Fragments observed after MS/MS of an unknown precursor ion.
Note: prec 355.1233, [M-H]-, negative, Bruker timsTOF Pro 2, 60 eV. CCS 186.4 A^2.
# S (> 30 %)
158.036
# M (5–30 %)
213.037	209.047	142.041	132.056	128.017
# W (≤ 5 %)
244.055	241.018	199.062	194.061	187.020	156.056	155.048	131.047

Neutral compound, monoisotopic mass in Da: 356.1307. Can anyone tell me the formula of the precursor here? C18H19N4O2S-. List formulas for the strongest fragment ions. 158.036 C8H4N3O-; 132.056 C7H6N3-; 128.017 C5H6NOS-. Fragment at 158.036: C8H4N3O-. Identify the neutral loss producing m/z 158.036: C10H15NOS. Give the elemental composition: C18H20N4O2S. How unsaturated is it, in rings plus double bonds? 11. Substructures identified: amide, methoxy, benzene ring, imidazole, thiazole. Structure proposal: COCc1nc(C(=O)Nc2nc3ccccc3n2C2CCCC2)cs1. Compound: N-(1-cyclopentyl-1H-1,3-benzodiazol-2-yl)-2-(methoxymethyl)-1,3-thiazole-4-carboxamide.
